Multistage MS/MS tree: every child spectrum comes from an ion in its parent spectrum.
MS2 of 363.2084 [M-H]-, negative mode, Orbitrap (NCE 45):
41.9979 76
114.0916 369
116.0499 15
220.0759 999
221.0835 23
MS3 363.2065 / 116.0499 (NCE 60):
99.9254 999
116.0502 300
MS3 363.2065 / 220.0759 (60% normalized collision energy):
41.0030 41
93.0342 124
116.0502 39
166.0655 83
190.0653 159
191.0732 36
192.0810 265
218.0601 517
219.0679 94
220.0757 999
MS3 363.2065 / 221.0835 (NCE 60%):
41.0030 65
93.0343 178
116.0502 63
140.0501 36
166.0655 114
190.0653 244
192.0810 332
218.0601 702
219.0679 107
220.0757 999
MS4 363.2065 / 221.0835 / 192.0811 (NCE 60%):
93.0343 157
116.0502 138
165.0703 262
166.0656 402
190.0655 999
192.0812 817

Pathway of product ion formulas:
C23H27N2O2-, minus C15H21NO2 gives C8H6N-
C23H27N2O2-, minus C8H17NO gives C15H10NO-
C23H27N2O2-, minus C8H16NO gives C15H11NO-, minus CHO gives C14H10N-
1. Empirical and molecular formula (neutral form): C23H28N2O2
2. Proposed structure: CCC(CC)C(=O)NCC(c1ccc(OC)cc1)c1c[nH]c2ccccc12
